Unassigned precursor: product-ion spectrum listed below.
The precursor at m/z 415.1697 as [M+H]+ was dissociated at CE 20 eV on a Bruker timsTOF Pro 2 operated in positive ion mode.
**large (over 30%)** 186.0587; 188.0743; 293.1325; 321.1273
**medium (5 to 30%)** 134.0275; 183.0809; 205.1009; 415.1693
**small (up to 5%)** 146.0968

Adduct [M+H]+ -> M = 415.1697 - 1.0073 = 414.1624 Da
formula_candidates=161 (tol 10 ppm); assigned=C22H26N2O4S; error=+2.6 ppm; rdbe=11
Given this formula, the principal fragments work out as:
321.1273 C16H21N2O3S+, loss of C6H6O
293.1325 C15H21N2O2S+, loss of C7H6O2
188.0743 C8H14NO2S+, loss of C14H13NO2
186.0587 C8H12NO2S+, loss of C14H15NO2
183.0809 C13H11O+, loss of C9H16N2O3S
Conclusion: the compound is C(=O)(NC1CCN(S(=O)(=O)C2CC2)CC1)C(Oc1ccccc1)c1ccccc1, formula C22H26N2O4S.
